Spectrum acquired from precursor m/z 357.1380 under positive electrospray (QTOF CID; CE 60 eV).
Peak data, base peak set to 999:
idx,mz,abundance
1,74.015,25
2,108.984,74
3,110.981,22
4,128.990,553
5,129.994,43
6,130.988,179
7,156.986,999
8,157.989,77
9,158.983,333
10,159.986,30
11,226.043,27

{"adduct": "[M+H]+", "neutral_mass": "356.1303", "precursor_ion": "C17H23ClFN2O3+", "fragments": "156.986 C7H3ClFO+, 128.990 C6H3ClF+, 108.984 C6H2Cl+", "formula": "C17H22ClFN2O3", "rdbe": "7", "groups": "ester, amide, methoxy, tertiary amine, benzene ring, piperazine, aryl fluoride", "smiles": "COC(=O)C(C(C)C)N1CCN(C(=O)c2ccc(F)cc2Cl)CC1", "name": "methyl 2-[4-(2-chloro-4-fluorobenzoyl)piperazin-1-yl]-3-methylbutanoate"}
